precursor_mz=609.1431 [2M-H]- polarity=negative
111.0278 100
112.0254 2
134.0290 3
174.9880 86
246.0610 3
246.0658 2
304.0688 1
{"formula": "C12H19NO4S2", "precursor_ion": "C24H37N2O8S4-", "smiles": "Cc1cc(S(=O)(=O)N(CC(=O)O)CC(C)C)c(C)s1", "instrument": "Bruker timsTOF Pro 2", "collision_energy": "60 eV", "ccs": "232.4"}
